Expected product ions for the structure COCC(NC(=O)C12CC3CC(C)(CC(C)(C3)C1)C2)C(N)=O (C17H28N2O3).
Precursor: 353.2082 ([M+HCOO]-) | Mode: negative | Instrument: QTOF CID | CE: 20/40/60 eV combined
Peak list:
[307.203,1000](C17H27N2O3-) [275.177,569](C16H23N2O2-) [206.154,149] [308.213,36](C17H28N2O3-) [275.086,20]
